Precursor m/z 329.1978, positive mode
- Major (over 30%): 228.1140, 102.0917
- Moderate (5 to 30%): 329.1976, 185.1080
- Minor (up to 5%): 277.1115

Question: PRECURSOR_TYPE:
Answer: [M+H]+
Question: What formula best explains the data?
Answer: C18H24N4O2
Question: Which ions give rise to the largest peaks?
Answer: 228.1140 C13H14N3O+; 185.1080 C12H13N2+; 102.0917 C5H12NO+
Question: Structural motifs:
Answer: alcohol, urea, benzene ring, pyrrolidine, pyrazole
Question: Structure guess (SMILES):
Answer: c1(CNC(=O)N2CCCC2CO)ccccc1-n1nc(C)cc1C
Question: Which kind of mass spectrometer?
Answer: Bruker timsTOF Pro 2
Question: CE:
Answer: 20 eV
Question: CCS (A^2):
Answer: 178.2
